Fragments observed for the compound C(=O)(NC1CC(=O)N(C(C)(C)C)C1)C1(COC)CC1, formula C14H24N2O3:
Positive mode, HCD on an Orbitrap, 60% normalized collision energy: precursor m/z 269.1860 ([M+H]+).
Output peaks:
low abundance (up to 5%) at m/z 45.033,70.065,85.064.
less abundant (5 to 30%) at m/z 53.038,55.054,56.049,57.070,59.049,81.033,98.060,113.059.
abundant (over 30%) at m/z 84.044.
